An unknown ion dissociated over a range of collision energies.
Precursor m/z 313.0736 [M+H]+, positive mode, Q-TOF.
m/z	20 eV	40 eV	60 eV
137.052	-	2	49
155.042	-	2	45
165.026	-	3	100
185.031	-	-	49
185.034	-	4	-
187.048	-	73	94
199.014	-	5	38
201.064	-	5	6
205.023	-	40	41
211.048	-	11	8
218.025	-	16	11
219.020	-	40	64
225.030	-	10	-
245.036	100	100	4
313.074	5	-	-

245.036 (C10H8F3N2S+) rules the low-energy spectrum, and 165.026 (C8H3F2N2+) rules the high-energy one.
Fragments: 245.036 C10H8F3N2S+; 219.020 C8H6F3N2S+; 218.025 C9H7F3NS+; 205.023 C10H6FN2S+; 199.014 C8H5F2N2S+; 187.048 C8H6F3N2+; 165.026 C8H3F2N2+
Formula: C13H11F3N4S
Smiles: c1ccn(CCSc2nc(C)cc(C(F)(F)F)c2C#N)n1
